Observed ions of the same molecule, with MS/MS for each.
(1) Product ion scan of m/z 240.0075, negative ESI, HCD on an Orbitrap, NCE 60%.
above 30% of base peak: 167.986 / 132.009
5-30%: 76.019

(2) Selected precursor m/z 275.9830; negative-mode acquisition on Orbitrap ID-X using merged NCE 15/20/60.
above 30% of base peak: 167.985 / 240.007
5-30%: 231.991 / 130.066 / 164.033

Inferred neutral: 241.0148 from 240.0075 as [M-H]-; 241.0136 from 275.9830 as [M+Cl]-
FORMULA: C10H8ClNO4
FRAGMENTS: from the [M-H]- precursor, 167.986 C7H3ClNO2-, 132.009 C7H2NO2-
SMILES: c1c(Cl)ccc2c1oc(=O)n2CCC(=O)O
